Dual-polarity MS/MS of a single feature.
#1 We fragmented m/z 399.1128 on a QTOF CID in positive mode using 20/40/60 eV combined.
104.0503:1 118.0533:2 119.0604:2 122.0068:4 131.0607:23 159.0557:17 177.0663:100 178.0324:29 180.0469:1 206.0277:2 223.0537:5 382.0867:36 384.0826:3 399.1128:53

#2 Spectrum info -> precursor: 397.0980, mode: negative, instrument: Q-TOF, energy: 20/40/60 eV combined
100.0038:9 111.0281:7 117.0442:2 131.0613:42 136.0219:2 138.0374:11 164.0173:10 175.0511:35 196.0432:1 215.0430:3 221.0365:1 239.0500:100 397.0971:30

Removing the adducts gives 398.1055 from 399.1128 as [M+H]+, 398.1053 from 397.0980 as [M-H]-.
formula: C19H18N4O4S
fragments: from the [M+H]+ precursor, 382.0867 C19H16N3O4S+; 178.0324 C9H8NOS+; 177.0663 C9H9N2O2+; 159.0557 C9H7N2O+; 131.0607 C8H7N2+
smiles: c1(NC(=O)COC(=O)Cn2cnc3ccccc32)sc2c(c1C(N)=O)CCC2
